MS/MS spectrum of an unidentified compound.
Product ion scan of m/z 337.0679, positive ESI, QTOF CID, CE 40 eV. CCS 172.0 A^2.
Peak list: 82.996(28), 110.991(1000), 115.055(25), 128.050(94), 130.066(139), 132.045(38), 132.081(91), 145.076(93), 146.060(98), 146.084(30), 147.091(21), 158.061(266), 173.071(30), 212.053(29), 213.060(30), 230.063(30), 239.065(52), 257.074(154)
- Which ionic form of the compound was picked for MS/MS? [M+H]+
- what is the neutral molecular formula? C15H16N2O3S2
- Connectivity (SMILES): CS(=O)(=O)N1CCc2c(cccc2NC(=O)c2ccsc2)C1
